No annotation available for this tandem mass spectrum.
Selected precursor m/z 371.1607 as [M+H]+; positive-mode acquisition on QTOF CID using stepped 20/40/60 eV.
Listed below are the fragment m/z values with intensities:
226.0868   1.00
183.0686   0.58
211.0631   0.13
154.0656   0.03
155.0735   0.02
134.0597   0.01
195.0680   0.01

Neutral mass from [M+H]+: 371.1607 - 1.0073 = 370.1534 Da.
formula_candidates=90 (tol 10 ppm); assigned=C20H22N2O5; error=+1.5 ppm; rdbe=11
Interpreting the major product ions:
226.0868 C14H12NO2+, loss of C6H11NO3
211.0631 C13H9NO2+, loss of C7H14NO3
183.0686 C12H9NO+, loss of C8H14NO4
154.0656 C11H8N+, loss of C9H15NO5
Possible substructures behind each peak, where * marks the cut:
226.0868 *C(=O)c1ccccc1Nc1ccc(OC)cc1
211.0631 *Oc1ccc(Nc2ccccc2C(*)=O)cc1
183.0686 *Oc1ccc(Nc2ccccc2*)cc1
What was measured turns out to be COc1ccc(Nc2ccccc2C(=O)N2CCOC(CC(=O)O)C2)cc1, i.e. C20H22N2O5.
Stereochemical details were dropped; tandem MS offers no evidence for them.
